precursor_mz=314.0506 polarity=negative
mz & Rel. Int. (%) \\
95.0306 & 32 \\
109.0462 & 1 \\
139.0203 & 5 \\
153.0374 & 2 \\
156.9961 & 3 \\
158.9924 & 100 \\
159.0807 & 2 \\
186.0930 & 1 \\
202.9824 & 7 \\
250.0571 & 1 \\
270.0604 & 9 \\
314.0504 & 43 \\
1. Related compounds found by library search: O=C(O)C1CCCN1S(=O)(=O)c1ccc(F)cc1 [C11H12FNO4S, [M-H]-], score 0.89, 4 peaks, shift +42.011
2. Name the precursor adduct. [M-H]-
3. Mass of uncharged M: 315.0577
4. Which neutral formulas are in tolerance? C13H14FNO5S (+0.6 ppm), C16H13NO4S (+4.3 ppm), C15H16Cl2FNO (-4.5 ppm), C12H17Cl2F2NO2 (-8.1 ppm); 61 CHNOPSFCl formulas within 10 ppm
5. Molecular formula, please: C13H14FNO5S
6. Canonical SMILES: O=C(O)c1ccc(S(=O)(=O)N2CC(O)(C3CC3)C2)c(F)c1
7. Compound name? 4-[(3-cyclopropyl-3-hydroxyazetidin-1-yl)sulfonyl]-3-fluorobenzoic acid
8. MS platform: Bruker timsTOF Pro 2
9. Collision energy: 20 eV
10. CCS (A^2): 169.8
